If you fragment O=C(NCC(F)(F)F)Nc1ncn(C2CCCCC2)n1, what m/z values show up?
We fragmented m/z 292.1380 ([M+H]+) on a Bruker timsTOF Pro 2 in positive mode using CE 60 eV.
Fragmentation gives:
intense (above 30% of base peak): 111.030
moderate (5-30%): 100.037, 85.051
faint (below 5%): 84.019, 80.031, 69.008
